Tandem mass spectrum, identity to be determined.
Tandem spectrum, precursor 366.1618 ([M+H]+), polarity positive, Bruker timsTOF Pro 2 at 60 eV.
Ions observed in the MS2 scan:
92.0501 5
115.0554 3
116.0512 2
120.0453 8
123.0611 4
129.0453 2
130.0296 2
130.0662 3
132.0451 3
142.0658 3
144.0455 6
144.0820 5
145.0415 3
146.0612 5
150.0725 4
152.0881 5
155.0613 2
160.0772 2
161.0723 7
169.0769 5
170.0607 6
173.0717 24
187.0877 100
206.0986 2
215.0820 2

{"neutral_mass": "365.1540", "precursor_ion": "C21H21FN3O2+", "fragments": "152.0881 C9H11FN+, 150.0725 C9H9FN+, 123.0611 C8H8F+", "formula": "C21H20FN3O2", "rdbe": "13", "groups": "amide, benzene ring, pyrimidine, aryl fluoride", "smiles": "O=C(CCCc1nc2ccccc2c(=O)[nH]1)N1CCc2c(F)cccc2C1", "name": "2-[4-(5-fluoro-1,2,3,4-tetrahydroisoquinolin-2-yl)-4-oxobutyl]-3,4-dihydroquinazolin-4-one"}
